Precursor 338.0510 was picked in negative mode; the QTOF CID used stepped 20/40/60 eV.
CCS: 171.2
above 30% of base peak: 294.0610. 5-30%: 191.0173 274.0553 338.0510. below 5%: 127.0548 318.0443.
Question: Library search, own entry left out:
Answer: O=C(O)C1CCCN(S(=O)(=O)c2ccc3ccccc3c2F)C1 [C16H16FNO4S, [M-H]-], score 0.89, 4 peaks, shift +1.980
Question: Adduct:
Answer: [M-H]-
Question: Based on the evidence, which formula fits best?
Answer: C15H14FNO5S
Question: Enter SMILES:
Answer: O=C(O)C1CN(S(=O)(=O)c2ccc3ccccc3c2F)CCO1
